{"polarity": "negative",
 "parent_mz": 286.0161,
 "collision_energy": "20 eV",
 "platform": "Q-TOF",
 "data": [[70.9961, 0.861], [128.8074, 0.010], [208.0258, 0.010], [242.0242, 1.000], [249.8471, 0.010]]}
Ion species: [M-H]-. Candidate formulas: C12H8F3NO2S (+2.1 ppm), C10H5N7O2S (+2.9 ppm), C9H7ClF5N3 (-5.2 ppm); 45 CHNOPSFCl formulas within 10 ppm. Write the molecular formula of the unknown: C12H8F3NO2S. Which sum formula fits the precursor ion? C12H7F3NO2S-. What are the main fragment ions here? 242.0242 C11H7F3NS-. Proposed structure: Cc1nc(-c2ccc(C(F)(F)F)cc2)sc1C(=O)O. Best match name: 4-methyl-2-[4-(trifluoromethyl)phenyl]-1,3-thiazole-5-carboxylic acid.
